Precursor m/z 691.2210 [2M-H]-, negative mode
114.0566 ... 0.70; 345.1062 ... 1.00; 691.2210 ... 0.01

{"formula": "C15H17F3N2O4", "fragments": "345.1062 C15H16F3N2O4-, 114.0566 C5H8NO2-", "rdbe": "7", "groups": "carboxylic acid, urea, benzene ring, pyrrolidine, trifluoromethyl", "smiles": "O(CC(F)(F)F)c1ccccc1CNC(=O)N1CCC(C(=O)O)C1", "instrument": "Bruker timsTOF Pro 2", "collision_energy": "20/40/60 eV combined", "ccs": "235.5"}
